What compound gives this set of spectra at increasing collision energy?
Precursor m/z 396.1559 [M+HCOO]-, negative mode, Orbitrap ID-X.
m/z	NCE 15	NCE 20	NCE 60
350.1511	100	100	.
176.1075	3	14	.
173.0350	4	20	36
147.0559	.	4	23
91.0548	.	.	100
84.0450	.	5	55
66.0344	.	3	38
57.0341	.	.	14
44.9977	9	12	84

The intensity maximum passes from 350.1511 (C20H20N3O3-) at low energy to 91.0548 (C7H7-) at high energy.
1. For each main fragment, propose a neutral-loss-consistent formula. 350.1511 C20H20N3O3-, 176.1075 C11H14NO-, 173.0350 C9H5N2O2-, 147.0559 C8H7N2O-, 91.0548 C7H7-, 84.0450 C4H6NO-, 66.0344 C4H4N-, 57.0341 C3H5O-
2. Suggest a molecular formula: C20H21N3O3
3. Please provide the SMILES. Cc1nc2cc(NC(=O)N3CCOC(Cc4ccccc4)C3)ccc2o1
